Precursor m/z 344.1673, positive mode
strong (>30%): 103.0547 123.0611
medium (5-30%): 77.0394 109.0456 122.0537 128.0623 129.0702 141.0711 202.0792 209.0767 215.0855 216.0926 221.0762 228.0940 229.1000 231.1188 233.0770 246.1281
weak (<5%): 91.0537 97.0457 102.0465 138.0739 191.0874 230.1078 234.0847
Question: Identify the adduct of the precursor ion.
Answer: [M+H]+
Question: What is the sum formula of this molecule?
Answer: C20H22FNO3
Question: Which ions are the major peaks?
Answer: 128.0623 C10H8+, 123.0611 C8H8F+, 103.0547 C8H7+
Question: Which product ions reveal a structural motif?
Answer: 109.0456 = fluorobenzyl, 91.0537 = benzyl/tropylium
Question: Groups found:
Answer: amide, alcohol, methoxy, benzene ring, aryl fluoride
Question: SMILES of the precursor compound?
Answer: COCc1cc(CNC(=O)C2(O)CCc3ccccc3C2)ccc1F
Question: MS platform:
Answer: Bruker timsTOF Pro 2
Question: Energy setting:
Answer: 60 eV
